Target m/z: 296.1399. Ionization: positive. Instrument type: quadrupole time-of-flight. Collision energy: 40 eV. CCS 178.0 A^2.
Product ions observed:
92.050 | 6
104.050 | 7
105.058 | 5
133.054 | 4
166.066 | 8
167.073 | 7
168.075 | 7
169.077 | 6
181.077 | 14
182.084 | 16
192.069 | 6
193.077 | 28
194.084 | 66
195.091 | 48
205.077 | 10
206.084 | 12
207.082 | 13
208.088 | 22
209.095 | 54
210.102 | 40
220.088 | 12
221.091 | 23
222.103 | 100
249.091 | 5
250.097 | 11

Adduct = [M+H]+
Formula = C17H17N3O2
Groups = amide, benzene ring, pyrazole
Smiles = CCOCC(=O)Nc1ccc(-n2ncc3ccccc32)cc1
